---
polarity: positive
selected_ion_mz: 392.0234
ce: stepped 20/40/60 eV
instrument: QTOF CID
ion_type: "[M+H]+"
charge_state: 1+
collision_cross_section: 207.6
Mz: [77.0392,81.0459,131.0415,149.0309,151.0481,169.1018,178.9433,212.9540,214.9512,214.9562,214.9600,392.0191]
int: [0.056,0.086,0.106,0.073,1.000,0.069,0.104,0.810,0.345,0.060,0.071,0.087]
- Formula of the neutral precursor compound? C14H13BrF3N3O2
- SMILES: Cn1ncc(C(F)(F)F)c1CNCc1cc(Br)c2c(c1)OCO2
